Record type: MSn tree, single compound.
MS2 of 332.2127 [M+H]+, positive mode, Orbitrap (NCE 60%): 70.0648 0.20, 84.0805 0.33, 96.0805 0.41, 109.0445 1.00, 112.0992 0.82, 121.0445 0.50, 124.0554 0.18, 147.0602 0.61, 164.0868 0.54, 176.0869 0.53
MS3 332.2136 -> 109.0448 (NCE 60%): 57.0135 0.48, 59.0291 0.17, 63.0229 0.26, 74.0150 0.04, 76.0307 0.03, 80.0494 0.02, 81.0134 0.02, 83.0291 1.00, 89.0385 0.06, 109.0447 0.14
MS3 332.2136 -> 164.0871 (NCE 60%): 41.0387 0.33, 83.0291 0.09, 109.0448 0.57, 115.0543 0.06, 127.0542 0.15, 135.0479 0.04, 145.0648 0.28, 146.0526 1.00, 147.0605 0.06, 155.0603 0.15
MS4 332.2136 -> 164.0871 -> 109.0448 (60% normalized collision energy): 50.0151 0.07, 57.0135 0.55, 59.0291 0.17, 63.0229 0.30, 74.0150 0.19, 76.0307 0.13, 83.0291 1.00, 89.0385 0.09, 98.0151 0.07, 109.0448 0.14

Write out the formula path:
C19H27FN3O+ -(C12H21N3O)-> C7H6F+
C19H27FN3O+ -(C9H16N2O)-> C10H11FN+ -(C3H5N)-> C7H6F+
Formula	C19H26FN3O
Smiles	O=C(NC1CC1)C(c1ccc(F)cc1)N1CCC(N2CCCC2)C1
